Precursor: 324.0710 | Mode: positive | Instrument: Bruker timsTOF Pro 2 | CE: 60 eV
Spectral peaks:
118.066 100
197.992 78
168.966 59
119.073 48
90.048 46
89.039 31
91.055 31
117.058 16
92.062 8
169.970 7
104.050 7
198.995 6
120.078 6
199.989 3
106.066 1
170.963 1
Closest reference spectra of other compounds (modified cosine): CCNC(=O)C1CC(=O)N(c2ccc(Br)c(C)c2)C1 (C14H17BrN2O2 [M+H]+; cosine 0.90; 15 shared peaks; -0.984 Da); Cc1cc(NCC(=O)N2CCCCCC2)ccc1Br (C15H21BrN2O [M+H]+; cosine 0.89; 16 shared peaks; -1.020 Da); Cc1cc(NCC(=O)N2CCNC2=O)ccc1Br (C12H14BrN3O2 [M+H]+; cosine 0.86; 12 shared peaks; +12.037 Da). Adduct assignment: [M+H]+. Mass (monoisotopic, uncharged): 323.0633. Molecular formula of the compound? C14H18BrN3O. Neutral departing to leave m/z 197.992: C6H10N2O. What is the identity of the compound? 4-bromo-N-[(3-tert-butyl-1,2,4-oxadiazol-5-yl)methyl]-2-methylaniline. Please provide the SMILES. Cc1cc(Br)ccc1NCc1nc(C(C)(C)C)no1.
